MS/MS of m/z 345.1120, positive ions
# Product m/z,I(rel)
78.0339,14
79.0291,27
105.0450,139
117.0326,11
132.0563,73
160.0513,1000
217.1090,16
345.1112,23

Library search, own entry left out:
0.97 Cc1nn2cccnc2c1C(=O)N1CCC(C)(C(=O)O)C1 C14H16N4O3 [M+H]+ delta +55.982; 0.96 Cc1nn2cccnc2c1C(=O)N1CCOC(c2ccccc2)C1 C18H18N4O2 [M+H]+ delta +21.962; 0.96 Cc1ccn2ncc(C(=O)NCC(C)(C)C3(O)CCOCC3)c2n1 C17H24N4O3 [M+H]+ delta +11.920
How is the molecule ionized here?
[M+H]+
Formulas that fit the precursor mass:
C17H17ClN4O2 (+2.1 ppm), C13H22ClFO7 (+2.7 ppm), C16H21ClO6 (+6.0 ppm), C10H22ClFN6S2 (+7.9 ppm); 92 CHNOPSFCl formulas within 10 ppm
State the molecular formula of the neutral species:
C17H17ClN4O2
Which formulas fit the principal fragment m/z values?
160.0513 C8H6N3O+, 132.0563 C7H6N3+
Going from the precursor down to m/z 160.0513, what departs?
C9H12ClNO
Can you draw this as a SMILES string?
Cc1nn2cccnc2c1C(=O)NCC(C)Oc1ccc(Cl)cc1
Which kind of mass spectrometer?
Bruker timsTOF Pro 2
Energy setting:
20/40/60 eV combined
CCS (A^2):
182.2
